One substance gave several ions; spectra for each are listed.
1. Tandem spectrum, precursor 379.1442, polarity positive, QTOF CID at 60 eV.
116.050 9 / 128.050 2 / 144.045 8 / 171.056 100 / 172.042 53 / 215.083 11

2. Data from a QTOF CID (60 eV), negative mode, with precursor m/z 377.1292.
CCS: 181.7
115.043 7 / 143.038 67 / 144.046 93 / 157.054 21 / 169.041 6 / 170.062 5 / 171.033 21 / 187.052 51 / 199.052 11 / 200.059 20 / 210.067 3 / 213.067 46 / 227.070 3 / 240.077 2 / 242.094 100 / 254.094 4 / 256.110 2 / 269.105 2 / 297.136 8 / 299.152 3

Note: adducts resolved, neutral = 378.1369 from 379.1442 as [M+H]+; 378.1365 from 377.1292 as [M-H]-.
Question: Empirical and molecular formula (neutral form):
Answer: C17H22N4O4S
Question: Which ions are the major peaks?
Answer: from the [M+H]+ precursor, 215.083 C12H11N2O2+, 172.042 C7H10NO2S+, 171.056 C10H7N2O+, 144.045 C9H6NO+, 116.050 C8H6N+
Question: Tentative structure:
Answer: CS(=O)(=O)N1CCN(CCNC(=O)c2c[nH]c3ccccc3c2=O)CC1
